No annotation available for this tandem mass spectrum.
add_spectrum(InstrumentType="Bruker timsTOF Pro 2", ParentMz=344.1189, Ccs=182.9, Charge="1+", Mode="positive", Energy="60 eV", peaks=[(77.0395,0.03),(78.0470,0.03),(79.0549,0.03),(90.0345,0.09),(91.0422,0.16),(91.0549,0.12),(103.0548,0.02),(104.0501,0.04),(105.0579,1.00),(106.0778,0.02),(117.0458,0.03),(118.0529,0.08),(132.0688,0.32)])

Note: [M+H]+ assumed; M = 344.1189 - 1.0073 = 343.1116 Da.
Of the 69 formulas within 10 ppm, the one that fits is C16H17N5O2S (+3.9 ppm, RDBE 11).
How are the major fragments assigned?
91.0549 C7H7+, loss of C9H11N5O2S
91.0422 C6H5N+, loss of C10H13N4O2S
90.0345 C6H4N+, loss of C10H14N4O2S
78.0470 C6H6+, loss of C10H12N5O2S
77.0395 C6H5+, loss of C10H13N5O2S; phenyl
Final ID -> Cc1ccc(C)c(S(=O)(=O)Nc2cccc(-c3nnnn3C)c2)c1 | C16H17N5O2S
